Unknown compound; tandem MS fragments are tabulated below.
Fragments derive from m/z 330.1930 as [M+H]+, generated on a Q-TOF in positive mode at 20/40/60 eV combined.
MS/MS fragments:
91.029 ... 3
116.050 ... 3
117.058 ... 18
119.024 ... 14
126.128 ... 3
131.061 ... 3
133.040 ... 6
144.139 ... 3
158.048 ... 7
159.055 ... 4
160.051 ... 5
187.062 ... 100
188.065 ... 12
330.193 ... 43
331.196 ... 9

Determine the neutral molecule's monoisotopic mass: 329.1852
Formula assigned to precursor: C17H24N5O2+
Fragment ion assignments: 187.062 C9H7N4O+, 160.051 C8H6N3O+, 133.040 C7H5N2O+, 131.061 C8H7N2+, 126.128 C8H16N+, 119.024 C6H3N2O+, 117.058 C8H7N+, 91.029 C5H3N2+
Annotate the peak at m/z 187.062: C9H7N4O+
Loss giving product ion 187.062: C8H17NO
Identify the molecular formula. C17H23N5O2
Unsaturation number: 9
Functional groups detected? urea; pyridine; morpholine; pyrazole
Output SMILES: O1C(C)(C)CN(C(=O)Nc2ccc(-n3cccn3)nc2)CC1(C)C
Compound: 2,2,6,6-tetramethyl-N-[6-(1H-pyrazol-1-yl)pyridin-3-yl]morpholine-4-carboxamide
